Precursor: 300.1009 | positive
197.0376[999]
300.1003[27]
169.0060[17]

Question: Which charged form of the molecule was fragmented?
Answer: [M+H]+
Question: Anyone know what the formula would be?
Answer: C14H18ClNO4
Question: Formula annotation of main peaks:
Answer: 197.0376 C10H10ClO2+
Question: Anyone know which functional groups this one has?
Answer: carboxylic acid, tertiary amine, benzene ring, aryl chloride
Question: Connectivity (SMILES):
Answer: CN(CCC(=O)O)Cc1cc(Cl)c2c(c1)OCCCO2
Question: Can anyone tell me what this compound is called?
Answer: 3-{[(9-chloro-3,4-dihydro-2H-1,5-benzodioxepin-7-yl)methyl](methyl)amino}propanoic acid
Question: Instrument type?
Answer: Bruker timsTOF Pro 2
Question: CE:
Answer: 20 eV
